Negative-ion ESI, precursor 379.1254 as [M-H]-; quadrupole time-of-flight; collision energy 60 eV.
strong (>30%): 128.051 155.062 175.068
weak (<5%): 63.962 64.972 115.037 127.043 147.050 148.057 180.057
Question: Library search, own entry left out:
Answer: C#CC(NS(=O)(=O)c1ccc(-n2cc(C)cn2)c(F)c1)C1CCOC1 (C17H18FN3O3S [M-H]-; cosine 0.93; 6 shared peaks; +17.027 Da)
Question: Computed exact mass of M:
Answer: 380.1318
Question: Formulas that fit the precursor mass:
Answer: C16H28O6S2 (-0.1 ppm), C17H21FN4O3S (+2.2 ppm), C10H25ClN4O9 (+4.4 ppm), C15H21ClN8S (+7.5 ppm); 131 CHNOPSFCl formulas within 10 ppm
Question: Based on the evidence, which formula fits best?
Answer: C17H21FN4O3S
Question: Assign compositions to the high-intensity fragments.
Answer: 175.068 C10H8FN2-
Question: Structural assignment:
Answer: Cc1cnn(-c2ccc(S(=O)(=O)NC3CCN(C(C)C)C3=O)cc2F)c1
